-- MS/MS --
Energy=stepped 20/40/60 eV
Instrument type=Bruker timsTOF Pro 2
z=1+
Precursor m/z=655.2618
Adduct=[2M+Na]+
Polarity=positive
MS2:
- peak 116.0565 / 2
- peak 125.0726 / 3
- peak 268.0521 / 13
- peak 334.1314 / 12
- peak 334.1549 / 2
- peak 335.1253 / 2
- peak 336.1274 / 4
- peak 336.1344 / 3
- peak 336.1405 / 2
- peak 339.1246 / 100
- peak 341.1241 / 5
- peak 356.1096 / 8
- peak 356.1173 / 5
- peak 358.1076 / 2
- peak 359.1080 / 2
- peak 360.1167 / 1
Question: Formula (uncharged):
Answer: C16H20N4OS
Question: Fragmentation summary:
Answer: 339.1246 C16H20N4NaOS+, 268.0521 C12H11N3NaOS+
Question: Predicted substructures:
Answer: urea; benzene ring; pyrrolidine
Question: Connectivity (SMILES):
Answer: n1nc(C(C)(C)c2ccccc2)sc1NC(=O)N1CCCC1
